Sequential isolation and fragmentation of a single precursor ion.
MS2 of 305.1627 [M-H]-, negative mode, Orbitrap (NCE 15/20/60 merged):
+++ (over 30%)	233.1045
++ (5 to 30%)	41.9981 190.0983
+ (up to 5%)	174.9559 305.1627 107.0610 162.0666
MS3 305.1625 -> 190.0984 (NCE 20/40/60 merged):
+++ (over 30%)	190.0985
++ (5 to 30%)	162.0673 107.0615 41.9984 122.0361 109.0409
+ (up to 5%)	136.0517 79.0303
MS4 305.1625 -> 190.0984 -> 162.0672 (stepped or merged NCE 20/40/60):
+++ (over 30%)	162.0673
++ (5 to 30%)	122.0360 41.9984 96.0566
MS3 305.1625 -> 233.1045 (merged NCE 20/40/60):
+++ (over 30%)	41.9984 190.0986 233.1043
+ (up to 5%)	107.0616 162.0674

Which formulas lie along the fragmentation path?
C15H21N4O3- -(C5H9NO2)-> C10H12N3O- -(C2H4)-> C8H8N3O-
C15H21N4O3- -(C4H8O)-> C11H13N4O2-
- So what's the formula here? C15H22N4O3
- Any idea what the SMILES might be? Cc1cc(=O)[nH]c(N2CCCC(NC(=O)OCC3CC3)C2)n1
